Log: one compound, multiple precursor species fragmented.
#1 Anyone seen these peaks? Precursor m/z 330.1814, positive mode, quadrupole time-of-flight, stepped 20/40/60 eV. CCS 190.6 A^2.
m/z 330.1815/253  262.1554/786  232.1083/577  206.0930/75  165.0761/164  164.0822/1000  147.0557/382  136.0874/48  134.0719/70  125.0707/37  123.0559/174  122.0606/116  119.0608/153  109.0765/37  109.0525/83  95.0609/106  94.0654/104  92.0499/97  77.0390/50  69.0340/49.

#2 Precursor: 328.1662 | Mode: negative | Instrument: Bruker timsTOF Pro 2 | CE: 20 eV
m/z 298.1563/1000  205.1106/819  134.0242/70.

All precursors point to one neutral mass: 329.1741 from 330.1814 as [M+H]+; 329.1735 from 328.1662 as [M-H]-.
Q: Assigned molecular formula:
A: C18H23N3O3
Q: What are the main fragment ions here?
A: from the [M-H]- precursor, 298.1563 C17H20N3O2-, 205.1106 C12H15NO2-, 134.0242 C7H4NO2-
Q: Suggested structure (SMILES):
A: CC(C)(C)CC(=O)Nc1ccc(OCc2noc(C3CC3)n2)cc1
Q: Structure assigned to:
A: N-{4-[(5-cyclopropyl-1,2,4-oxadiazol-3-yl)methoxy]phenyl}-3,3-dimethylbutanamide
